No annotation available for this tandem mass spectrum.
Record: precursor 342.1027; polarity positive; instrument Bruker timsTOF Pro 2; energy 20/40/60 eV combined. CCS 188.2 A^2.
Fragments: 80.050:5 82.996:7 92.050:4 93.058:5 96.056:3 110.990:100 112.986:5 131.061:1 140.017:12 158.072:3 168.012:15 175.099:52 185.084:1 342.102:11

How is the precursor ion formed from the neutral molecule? [M+H]+
Chemical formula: C16H15N5O2S
Can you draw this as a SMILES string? O=C(CNC(=O)c1ccsc1)Nc1cnn(Cc2ccncc2)c1
Compound: N-{1-[(pyridin-4-yl)methyl]-1H-pyrazol-4-yl}-2-[(thiophen-3-yl)formamido]acetamide
